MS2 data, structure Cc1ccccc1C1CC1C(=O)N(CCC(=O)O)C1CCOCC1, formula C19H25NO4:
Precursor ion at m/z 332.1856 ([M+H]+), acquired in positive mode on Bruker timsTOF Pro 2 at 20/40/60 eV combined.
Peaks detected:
159.081 100
174.113 62
144.058 59
141.071 45
131.086 30
115.055 27
116.062 17
91.055 13
332.186 7
114.092 6
314.176 4
129.071 3
102.055 3
169.076 2
Collision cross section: 179.2
